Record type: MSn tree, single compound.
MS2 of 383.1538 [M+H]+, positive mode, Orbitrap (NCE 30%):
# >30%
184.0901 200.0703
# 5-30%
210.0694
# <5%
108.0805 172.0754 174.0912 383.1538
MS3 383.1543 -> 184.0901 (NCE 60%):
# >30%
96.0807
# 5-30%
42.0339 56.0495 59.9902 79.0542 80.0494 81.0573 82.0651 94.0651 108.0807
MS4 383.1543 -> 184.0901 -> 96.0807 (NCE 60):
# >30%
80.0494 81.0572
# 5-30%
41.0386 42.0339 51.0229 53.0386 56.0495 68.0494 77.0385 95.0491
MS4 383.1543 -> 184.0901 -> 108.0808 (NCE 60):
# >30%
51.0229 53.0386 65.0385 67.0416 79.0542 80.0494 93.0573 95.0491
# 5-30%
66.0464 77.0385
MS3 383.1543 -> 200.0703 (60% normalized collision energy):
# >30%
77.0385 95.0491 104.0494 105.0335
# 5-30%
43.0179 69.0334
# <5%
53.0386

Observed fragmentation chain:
C20H23N4O2S+ -(C12H9NO2)-> C8H14N3S+
C20H23N4O2S+ -(C8H13N3S)-> C12H10NO2+
Formula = C20H22N4O2S
Smiles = Cc1oc(-c2ccccc2)nc1CC(=O)Nc1ncc(C2CCNCC2)s1
Name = 2-(5-methyl-2-phenyl-1,3-oxazol-4-yl)-N-[5-(piperidin-4-yl)-1,3-thiazol-2-yl]acetamide
